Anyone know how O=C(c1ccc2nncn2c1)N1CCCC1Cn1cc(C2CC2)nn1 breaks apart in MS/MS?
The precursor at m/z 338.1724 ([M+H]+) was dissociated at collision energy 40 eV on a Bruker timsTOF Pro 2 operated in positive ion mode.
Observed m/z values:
ProductMz RA Annotation
119.0251 0.05
119.0486 0.08
133.0648 0.13
146.0353 0.70 C7H4N3O+
148.0515 0.05 C7H6N3O+
160.0878 0.02 C9H10N3+
172.0515 0.03 C9H6N3O+
187.0619 0.03 C9H7N4O+
200.0703 0.05
227.0934 0.09 C12H11N4O+
229.1092 1.00 C12H13N4O+
282.1355 0.03
Ion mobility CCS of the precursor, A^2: 181.0
